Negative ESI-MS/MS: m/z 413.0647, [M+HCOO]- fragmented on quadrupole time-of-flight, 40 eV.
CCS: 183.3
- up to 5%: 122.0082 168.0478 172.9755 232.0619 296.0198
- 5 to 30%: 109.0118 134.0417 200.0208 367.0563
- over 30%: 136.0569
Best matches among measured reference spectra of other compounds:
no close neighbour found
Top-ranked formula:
C16H17FN2O3S2
Give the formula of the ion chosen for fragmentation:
C17H18FN2O5S2-
What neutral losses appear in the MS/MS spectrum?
CH2O2 (formic acid from the adduct) to 367.0563
In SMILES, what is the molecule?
c1(S(=O)(=O)N2CCc3c(F)cccc32)ccc(CCNC(C)=O)s1
